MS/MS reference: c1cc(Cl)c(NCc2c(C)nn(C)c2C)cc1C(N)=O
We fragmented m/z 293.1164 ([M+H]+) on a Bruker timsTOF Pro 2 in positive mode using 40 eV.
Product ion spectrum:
peak(123.092, 100) (C7H11N2+)
peak(212.119, 7) (C13H14N3+)
peak(82.066, 7)
peak(154.006, 6) (C7H5ClNO+)
peak(183.033, 5) (C8H8ClN2O+)
peak(111.092, 4) (C6H11N2+)
peak(197.095, 4)
peak(126.011, 4) (C6H5ClN+)
peak(260.059, 3) (C13H11ClN3O+)
peak(240.115, 3) (C14H14N3O+)
peak(94.066, 2) (C6H8N+)
CCS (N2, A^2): 162.8
